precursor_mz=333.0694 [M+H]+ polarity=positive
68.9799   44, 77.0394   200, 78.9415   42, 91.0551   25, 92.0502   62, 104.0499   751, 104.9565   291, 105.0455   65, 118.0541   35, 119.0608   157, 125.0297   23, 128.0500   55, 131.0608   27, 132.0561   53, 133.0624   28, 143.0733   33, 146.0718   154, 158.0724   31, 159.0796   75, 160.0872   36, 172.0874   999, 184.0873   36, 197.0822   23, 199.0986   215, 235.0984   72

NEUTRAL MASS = 332.0611
FORMULA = C14H13ClN6S
DIAGNOSTIC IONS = 77.0394 = phenyl
SMILES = Clc1snnc1CN1CCn2c(nnc2-c2ccccc2)C1
INSTRUMENT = Bruker timsTOF Pro 2
COLLISION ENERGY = 60 eV
CCS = 257.7
